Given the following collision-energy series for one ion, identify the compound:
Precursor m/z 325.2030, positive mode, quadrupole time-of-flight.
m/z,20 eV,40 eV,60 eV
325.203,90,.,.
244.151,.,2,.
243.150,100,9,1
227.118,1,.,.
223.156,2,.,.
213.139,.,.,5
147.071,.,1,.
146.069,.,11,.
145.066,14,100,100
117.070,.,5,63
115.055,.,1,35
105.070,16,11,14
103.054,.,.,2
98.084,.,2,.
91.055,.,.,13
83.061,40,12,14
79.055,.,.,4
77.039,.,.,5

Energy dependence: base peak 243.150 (C15H19N2O+) at low CE -> 145.066 (C10H9O+) at high CE.
Which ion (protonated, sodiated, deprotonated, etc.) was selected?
[M+H]+
Q: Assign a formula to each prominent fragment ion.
243.150 C15H19N2O+, 145.066 C10H9O+, 117.070 C9H9+, 115.055 C9H7+, 105.070 C8H9+, 91.055 C7H7+, 83.061 C4H7N2+
Formula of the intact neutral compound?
C19H24N4O
SMILES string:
C1Cc2ccc(C(=O)N3CCN(C)C(c4nccn4C)C3)cc2C1
